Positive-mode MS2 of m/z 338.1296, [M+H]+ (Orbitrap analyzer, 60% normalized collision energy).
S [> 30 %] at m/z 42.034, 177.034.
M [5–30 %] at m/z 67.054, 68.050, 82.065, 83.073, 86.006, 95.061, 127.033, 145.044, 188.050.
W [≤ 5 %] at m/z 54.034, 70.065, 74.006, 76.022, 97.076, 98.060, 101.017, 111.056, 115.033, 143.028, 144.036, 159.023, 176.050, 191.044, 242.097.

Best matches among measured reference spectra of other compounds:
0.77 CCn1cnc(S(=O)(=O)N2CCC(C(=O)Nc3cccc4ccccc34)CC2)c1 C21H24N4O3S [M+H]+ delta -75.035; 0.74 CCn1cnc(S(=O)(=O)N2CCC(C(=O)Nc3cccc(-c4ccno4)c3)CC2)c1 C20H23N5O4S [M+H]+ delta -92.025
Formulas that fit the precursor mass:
C19H16FN3O2 (-1.0 ppm), C14H16F5N3O (+2.9 ppm), C10H19N5O8 (-3.1 ppm), C14H19N5O3S (+4.3 ppm); 31 CHNOPSFCl formulas within 5 ppm
What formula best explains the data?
C14H19N5O3S
Can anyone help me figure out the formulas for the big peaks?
95.061 C5H7N2+; 86.006 C3H4NS+; 83.073 C5H9N+; 82.065 C5H8N+; 42.034 C2H4N+
Does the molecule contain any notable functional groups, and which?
sulfonamide; piperidine; imidazole; pyrimidine
Structure, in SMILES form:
Cc1nc(S(=O)(=O)N2CCCC(Oc3ncccn3)C2)cn1C
